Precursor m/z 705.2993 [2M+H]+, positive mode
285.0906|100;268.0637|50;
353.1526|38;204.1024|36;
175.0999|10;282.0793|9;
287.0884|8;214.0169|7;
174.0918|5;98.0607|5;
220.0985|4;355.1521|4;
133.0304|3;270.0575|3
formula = C17H24N2O4S
fragments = 353.1526 C17H25N2O4S+; 285.0906 C12H17N2O4S+; 268.0637 C12H14NO4S+
smiles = COc1ccc(C(=O)N2CCCC2)cc1S(=O)(=O)NC1CCCC1
instrument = Bruker timsTOF Pro 2
collision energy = 60 eV
ccs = 261.5
